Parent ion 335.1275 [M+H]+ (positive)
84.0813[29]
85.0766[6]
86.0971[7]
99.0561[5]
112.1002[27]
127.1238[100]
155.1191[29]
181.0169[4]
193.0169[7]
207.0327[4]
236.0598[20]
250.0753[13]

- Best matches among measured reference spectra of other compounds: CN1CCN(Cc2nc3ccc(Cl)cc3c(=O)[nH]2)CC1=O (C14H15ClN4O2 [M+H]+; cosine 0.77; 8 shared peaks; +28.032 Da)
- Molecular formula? C16H19ClN4O2
- What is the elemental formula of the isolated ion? C16H20ClN4O2+
- Formula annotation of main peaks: 236.0598 C11H11ClN3O+; 155.1191 C8H15N2O+; 127.1238 C7H15N2+; 112.1002 C6H12N2+; 84.0813 C5H10N+
- Enter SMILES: CC(C)N1CCN(Cc2nc3ccc(Cl)cc3c(=O)[nH]2)CC1=O
- Instrument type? Bruker timsTOF Pro 2
- CE: 40 eV
- Collision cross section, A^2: 180.8
